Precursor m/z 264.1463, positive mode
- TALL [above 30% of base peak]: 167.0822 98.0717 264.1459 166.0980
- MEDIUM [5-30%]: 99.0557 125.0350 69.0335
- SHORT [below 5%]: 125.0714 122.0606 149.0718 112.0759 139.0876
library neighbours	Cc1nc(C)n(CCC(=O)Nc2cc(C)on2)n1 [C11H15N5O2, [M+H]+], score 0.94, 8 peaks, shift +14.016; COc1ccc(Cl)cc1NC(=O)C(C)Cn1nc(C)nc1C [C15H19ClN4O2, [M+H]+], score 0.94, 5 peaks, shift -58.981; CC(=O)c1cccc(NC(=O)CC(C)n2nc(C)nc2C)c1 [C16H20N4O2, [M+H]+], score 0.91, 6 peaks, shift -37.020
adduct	[M+H]+
formula	C12H17N5O2
fragments	167.0822 C8H11N2O2+, 166.0980 C8H12N3O+, 149.0718 C8H9N2O+, 125.0714 C6H9N2O+, 125.0350 C5H5N2O2+, 99.0557 C4H7N2O+, 98.0717 C4H8N3+, 69.0335 C4H5O+
smiles	Cc1nc(C)n(C(C)CC(=O)Nc2cc(C)on2)n1
instrument	Bruker timsTOF Pro 2
collision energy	20 eV
ccs	162.3
